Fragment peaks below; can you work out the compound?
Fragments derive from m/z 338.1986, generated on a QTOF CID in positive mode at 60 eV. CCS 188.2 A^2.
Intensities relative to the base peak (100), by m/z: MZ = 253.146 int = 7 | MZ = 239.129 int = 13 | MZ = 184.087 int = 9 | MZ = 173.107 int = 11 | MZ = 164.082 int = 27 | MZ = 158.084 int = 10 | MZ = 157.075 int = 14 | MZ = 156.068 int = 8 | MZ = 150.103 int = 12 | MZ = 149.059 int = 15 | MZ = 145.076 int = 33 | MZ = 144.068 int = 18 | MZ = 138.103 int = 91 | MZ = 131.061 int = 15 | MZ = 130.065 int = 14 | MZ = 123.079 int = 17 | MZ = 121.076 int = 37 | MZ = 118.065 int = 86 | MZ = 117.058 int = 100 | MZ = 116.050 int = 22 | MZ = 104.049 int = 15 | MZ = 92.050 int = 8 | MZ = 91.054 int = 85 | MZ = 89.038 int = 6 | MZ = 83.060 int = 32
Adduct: [M+H]+
Neutral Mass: 337.1903
Precursor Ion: C19H24N5O+
Fragments: 138.103 C7H12N3+; 118.065 C8H8N+; 117.058 C8H7N+
Formula: C19H23N5O
Rdbe: 11
Groups: lactam; aniline nitrogen; pyridine; pyrimidine
Smiles: C1(Nc2cc(C)nc(CC)n2)CC(=O)N(C2CC2)C1c1cccnc1
